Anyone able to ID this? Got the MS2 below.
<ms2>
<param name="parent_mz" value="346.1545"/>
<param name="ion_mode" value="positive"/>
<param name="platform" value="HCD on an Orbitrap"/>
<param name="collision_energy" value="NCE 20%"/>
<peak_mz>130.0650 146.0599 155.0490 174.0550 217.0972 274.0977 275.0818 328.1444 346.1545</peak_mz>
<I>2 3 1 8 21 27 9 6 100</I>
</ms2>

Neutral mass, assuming [M+H]+: 346.1545 - 1.0073 = 345.1472 Da.
30 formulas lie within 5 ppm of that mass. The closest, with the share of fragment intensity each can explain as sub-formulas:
C11H17F2N9O2 -0.3 ppm, 99%
C21H19N3O2 -1.5 ppm, 100%
C12H21FN7O2P -1.8 ppm, 99%
C11H25FN3O6P +2.1 ppm, 62%
C13H21ClFN7O -2.3 ppm, 99%
Formula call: C21H19N3O2 | -1.5 ppm | RDBE 14
Peak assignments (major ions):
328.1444 C21H18N3O+, loss of water (H2O)
275.0818 C17H11N2O2+, loss of C4H9N
274.0977 C17H12N3O+, loss of C4H8O
217.0972 C12H13N2O2+, loss of C9H7N
174.0550 C10H8NO2+, loss of C11H12N2
146.0599 C9H8NO+, loss of C12H12N2O
Assign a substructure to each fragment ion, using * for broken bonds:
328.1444 *CC(CC)N=C(*)c1ccccc1NC(=O)c1ccc2ccccc2n1
274.0977 *N=C(*)c1ccccc1NC(=O)c1ccc2ccccc2n1
217.0972 *C(=O)Nc1ccccc1C1=NC(CC)CO1
146.0599 *c1ccccc1C1=NC(*)CO1
These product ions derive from CCC1COC(c2ccccc2NC(=O)c2ccc3ccccc3n2)=N1, molecular formula C21H19N3O2.
